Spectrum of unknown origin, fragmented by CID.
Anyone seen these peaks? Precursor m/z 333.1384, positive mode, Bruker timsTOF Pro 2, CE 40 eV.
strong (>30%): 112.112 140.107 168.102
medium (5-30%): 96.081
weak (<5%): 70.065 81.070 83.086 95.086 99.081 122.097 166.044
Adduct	[M+H]+
Formula	C16H20N4O2S
Smiles	O=C(CN1CCCCCCC1=O)Nc1nc(-c2ccc[nH]2)cs1
